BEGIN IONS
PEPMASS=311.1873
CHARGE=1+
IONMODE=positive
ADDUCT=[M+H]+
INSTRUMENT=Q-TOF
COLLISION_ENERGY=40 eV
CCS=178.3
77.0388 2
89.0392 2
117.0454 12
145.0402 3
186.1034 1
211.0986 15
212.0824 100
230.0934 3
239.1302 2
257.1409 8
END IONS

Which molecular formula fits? C18H22N4O. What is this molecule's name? 5-cyclopropyl-N-(cyclopropylmethyl)-N-ethyl-1-phenyl-1H-1,2,4-triazole-3-carboxamide. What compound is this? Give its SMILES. CCN(CC1CC1)C(=O)c1nc(C2CC2)n(-c2ccccc2)n1.
